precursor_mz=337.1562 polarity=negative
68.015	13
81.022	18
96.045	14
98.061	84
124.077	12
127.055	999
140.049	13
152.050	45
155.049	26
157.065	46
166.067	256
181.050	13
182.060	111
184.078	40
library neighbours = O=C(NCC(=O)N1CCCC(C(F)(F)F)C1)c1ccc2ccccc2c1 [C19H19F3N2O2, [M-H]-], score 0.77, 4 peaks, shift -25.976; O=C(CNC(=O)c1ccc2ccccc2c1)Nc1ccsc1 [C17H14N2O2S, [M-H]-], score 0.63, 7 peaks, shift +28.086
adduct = [M-H]-
formula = C20H22N2O3
smiles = O=C(NCC(=O)N1CCOCC12CCC2)c1ccc2ccccc2c1
instrument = Bruker timsTOF Pro 2
collision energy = 60 eV
ccs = 187.4
